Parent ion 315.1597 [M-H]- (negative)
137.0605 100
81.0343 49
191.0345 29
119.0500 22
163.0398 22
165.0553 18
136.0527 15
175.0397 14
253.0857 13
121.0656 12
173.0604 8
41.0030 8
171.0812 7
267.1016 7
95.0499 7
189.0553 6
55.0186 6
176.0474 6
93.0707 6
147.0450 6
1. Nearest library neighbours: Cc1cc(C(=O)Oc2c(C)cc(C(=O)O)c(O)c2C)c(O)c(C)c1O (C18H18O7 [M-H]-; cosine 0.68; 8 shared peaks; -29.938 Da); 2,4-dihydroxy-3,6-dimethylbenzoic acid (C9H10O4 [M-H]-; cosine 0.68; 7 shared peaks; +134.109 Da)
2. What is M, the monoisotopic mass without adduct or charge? 316.1675
3. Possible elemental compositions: C19H24O4 (-1.5 ppm), C14H24F4O3 (+2.6 ppm), C12H24N6O2S (-3.7 ppm); 15 CHNOPSFCl formulas within 5 ppm
4. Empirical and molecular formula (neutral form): C19H24O4
5. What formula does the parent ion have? C19H23O4-
6. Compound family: Carbonyl compounds
7. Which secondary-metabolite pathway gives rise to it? Polyketides / Aromatic polyketides
8. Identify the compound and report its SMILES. CCC(C)C=C(C)C=CC(=O)Cc1cc(O)c(C)c(O)c1C=O
9. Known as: 6-[(3E,5E,7S)-5,7-dimethyl-2-oxonona-3,5-dienyl]-2,4-dihydroxy-3-methylbenzaldehyde
10. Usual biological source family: Trichocomaceae
11. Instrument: Orbitrap ID-X
12. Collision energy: NCE 60%
